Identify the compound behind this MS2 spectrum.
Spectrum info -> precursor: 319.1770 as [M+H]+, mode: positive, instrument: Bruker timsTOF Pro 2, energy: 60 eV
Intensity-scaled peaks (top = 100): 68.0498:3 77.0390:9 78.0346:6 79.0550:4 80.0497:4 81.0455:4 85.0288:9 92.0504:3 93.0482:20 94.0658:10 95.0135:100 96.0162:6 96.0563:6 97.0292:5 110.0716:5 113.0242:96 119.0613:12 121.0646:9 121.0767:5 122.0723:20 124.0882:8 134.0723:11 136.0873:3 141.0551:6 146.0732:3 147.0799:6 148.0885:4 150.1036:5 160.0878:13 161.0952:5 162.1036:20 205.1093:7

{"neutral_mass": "318.1692", "formula": "C16H22N4O3", "groups": "ester; amide", "smiles": "CCOC(=O)C1(C(=O)NCc2nnc(C3CC3)n2C2CC2)CC1"}
